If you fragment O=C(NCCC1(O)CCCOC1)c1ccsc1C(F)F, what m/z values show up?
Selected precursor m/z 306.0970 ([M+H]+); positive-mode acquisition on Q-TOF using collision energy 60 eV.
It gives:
77.039  9; 81.071  2 "C6H9+"; 86.971  5; 91.055  9; 93.070  4; 110.007  4; 111.081  3 "C7H11O+"; 112.986  14 "C5H2FS+"; 115.001  4 "C5H4FS+"; 122.006  5; 132.992  100; 138.001  3; 140.981  4; 160.987  41 "C6H3F2OS+"
